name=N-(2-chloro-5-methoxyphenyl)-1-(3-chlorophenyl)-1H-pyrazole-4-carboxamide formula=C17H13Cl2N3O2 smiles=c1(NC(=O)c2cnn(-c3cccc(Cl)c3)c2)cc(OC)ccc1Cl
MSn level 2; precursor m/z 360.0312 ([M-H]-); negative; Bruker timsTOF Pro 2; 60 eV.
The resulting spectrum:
s [> 30 %] at m/z 105.022	140.999	156.023	126.011.
m [5–30 %] at m/z 202.018	177.028	129.021	175.008.
w [≤ 5 %] at m/z 177.024	175.012.
